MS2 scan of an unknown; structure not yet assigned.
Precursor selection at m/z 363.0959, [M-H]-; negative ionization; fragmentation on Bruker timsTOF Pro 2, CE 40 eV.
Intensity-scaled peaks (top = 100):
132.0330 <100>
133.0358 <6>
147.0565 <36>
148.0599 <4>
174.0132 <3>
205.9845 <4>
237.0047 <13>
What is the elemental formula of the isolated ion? C16H19N4O2S2-
Q: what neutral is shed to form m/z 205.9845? C8H15NO2
Which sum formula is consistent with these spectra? C16H20N4O2S2
Which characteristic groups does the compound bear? amide; methoxy; aniline nitrogen; thioether; benzene ring
Write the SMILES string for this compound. COc1ccccc1Nc1nnc(SCC(=O)NC2CCCC2)s1
